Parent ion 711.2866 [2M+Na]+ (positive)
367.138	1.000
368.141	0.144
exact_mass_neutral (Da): 344.1485
Molecular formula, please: C17H20N4O4
MS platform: Bruker timsTOF Pro 2
Which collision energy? 40 eV
CCS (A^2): 249.9
